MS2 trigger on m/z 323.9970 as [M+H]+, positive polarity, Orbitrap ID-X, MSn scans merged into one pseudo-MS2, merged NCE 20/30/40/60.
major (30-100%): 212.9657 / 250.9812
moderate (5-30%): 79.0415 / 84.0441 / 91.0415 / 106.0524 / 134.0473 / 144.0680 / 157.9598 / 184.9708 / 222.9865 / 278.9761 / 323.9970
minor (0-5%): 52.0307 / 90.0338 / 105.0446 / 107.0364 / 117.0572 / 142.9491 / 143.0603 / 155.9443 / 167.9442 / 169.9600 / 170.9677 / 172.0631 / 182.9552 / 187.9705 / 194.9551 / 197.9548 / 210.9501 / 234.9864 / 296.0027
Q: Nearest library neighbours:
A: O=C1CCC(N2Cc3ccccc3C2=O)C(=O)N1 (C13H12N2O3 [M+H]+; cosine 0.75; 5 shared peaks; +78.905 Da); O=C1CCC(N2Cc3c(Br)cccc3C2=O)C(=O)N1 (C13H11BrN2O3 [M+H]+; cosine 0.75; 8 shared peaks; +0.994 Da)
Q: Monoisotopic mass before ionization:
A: 322.9906
Q: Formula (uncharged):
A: C12H10BrN3O3
Q: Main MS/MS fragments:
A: 278.9761 C11H8BrN2O2+; 250.9812 C10H8BrN2O+; 212.9657 C7H6BrN2O+; 184.9708 C6H6BrN2+; 134.0473 C7H6N2O+; 106.0524 C6H6N2+; 91.0415 C6H5N+; 79.0415 C5H5N+
Q: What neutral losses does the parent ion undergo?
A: CH3NO (formamide (or NH3 + CO)) to 278.9761
Q: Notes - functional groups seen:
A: lactam, imide, pyridine, aryl bromide
Q: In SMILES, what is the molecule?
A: O=C1CCC(N2Cc3cc(Br)cnc3C2=O)C(=O)N1
Q: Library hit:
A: 3-(3-bromo-7-oxo-5,7-dihydro-6H-pyrrolo[3,4-b]pyridin-6-yl)piperidine-2,6-dione
